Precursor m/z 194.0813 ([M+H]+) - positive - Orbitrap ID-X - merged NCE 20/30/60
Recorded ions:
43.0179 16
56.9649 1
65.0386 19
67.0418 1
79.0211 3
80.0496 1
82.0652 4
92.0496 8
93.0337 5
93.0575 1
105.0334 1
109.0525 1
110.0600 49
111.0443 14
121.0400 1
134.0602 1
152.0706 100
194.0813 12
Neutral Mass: 193.0739
Fragments: 152.0706 C8H10NO2+, 110.0600 C6H8NO+, 93.0337 C6H5O+, 92.0496 C6H6N+, 82.0652 C5H8N+, 65.0386 C5H5+, 43.0179 C2H3O+
Formula: C10H11NO3
Class: Phenol esters
Name: Diacetamate
Smiles: CC(=O)Nc1ccc(OC(C)=O)cc1
